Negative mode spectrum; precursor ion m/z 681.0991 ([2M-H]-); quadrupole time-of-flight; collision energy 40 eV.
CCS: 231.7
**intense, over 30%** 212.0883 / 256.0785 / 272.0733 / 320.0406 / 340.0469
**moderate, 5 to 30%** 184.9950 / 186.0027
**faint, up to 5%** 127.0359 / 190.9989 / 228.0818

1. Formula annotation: C15H13F2NO4S
2. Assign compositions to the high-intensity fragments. 186.0027 C7H5FNO2S-
3. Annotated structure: O=C(O)c1cccc(CNS(=O)(=O)Cc2c(F)cccc2F)c1
4. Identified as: 3-{[(2,6-difluorophenyl)methanesulfonamido]methyl}benzoic acid
